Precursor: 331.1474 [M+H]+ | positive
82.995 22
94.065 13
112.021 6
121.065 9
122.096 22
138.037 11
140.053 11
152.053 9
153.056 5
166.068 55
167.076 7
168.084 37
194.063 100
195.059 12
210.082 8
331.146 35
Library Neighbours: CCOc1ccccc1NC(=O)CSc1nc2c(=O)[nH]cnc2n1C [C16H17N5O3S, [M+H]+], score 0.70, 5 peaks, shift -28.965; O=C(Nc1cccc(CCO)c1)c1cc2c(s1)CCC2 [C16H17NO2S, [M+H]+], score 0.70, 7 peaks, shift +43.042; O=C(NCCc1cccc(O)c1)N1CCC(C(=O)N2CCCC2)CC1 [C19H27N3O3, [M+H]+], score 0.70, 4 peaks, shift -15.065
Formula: C18H22N2O2S
Fragments: 194.063 C10H12NOS+, 168.084 C9H14NS+, 166.068 C9H12NS+
Smiles: CCN1CCCc2cc(C(=O)NCc3cccc(OC)c3)sc21
Name: 7-ETHYL-N-[(3-METHOXYPHENYL)METHYL]-4H,5H,6H,7H-THIENO[2,3-B]PYRIDINE-2-CARBOXAMIDE
Instrument: Orbitrap ID-X, MSn scans merged into one pseudo-MS2
Collision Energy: stepped or merged NCE 20/30/40/60
